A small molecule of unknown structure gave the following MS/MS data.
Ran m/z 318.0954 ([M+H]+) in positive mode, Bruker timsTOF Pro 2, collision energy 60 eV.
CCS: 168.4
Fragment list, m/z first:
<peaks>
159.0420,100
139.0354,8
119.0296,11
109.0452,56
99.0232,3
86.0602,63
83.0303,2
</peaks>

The [M+H]+ assignment implies a neutral mass of 318.0954 - 1.0073 = 317.0881 Da.
We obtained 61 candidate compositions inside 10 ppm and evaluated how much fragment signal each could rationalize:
C9H12FN7O5 -0.9 ppm, 100%
C14H14F3NO4 +2.0 ppm, 100%
C15H10F3N5 -2.2 ppm, 100%
Product-ion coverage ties C14H14F3NO4 with C15H10F3N5; formula assigned as C14H14F3NO4 (+2.0 ppm, RDBE 7).
Consistent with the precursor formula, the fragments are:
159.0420 C8H6F3+, loss of C6H9NO4
139.0354 C8H5F2+, loss of C6H10FNO4
119.0296 C8H4F+, loss of C6H11F2NO4
109.0452 C7H6F+, loss of C7H9F2NO4
86.0602 C4H8NO+, loss of C10H7F3O3
Q: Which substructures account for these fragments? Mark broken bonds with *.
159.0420 *Cc1cccc(C(F)(F)F)c1
86.0602 *C1COCCN1*
Confirmed: O=C(O)C1COCCN1C(=O)Cc1cccc(C(F)(F)F)c1 (C14H14F3NO4).
